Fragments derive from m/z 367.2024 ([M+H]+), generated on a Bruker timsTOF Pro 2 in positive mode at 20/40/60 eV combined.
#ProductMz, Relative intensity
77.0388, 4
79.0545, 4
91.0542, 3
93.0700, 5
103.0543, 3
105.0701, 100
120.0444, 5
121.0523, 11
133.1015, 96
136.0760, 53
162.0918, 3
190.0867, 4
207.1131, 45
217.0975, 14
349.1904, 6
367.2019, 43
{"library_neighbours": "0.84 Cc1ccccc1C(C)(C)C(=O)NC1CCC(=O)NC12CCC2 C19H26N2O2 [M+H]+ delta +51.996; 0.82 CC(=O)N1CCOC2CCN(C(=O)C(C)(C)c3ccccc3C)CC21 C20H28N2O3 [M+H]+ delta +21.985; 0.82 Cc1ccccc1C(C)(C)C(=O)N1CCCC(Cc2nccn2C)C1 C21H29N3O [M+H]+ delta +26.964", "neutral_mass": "366.1943", "formula": "C22H26N2O3", "fragments": "349.1904 C22H25N2O2+; 217.0975 C12H13N2O2+; 207.1131 C11H15N2O2+; 136.0760 C8H10NO+; 133.1015 C10H13+; 121.0523 C7H7NO+; 120.0444 C7H6NO+; 93.0700 C7H9+", "diagnostic_ions": "77.0388 = phenyl", "smiles": "COc1ccccc1N1CCC(NC(=O)C(C)(C)c2ccccc2C)C1=O"}
